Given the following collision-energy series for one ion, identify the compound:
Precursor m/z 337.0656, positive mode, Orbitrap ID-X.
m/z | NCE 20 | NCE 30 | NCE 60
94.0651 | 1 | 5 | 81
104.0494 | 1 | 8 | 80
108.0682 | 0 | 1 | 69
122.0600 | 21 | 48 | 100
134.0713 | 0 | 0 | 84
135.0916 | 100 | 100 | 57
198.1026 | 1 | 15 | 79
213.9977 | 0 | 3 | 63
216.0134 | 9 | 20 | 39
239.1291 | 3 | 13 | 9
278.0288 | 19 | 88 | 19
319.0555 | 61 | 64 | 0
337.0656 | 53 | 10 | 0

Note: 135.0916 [C8H11N2+] is the top peak at low CE, replaced by 122.0600 [C7H8NO+] once the energy is high.
Question: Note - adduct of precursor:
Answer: [M+H]+
Question: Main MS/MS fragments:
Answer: 319.0555 C14H16BrN4+; 239.1291 C14H15N4+; 216.0134 C7H11BrN3+; 213.9977 C7H9BrN3+; 135.0916 C8H11N2+; 134.0713 C7H8N3+; 122.0600 C7H8NO+; 108.0682 C6H8N2+
Question: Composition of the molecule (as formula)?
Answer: C14H17BrN4O
Question: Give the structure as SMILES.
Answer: Cc1nc(C)c(Br)c(N(C)CC(O)c2cccnc2)n1
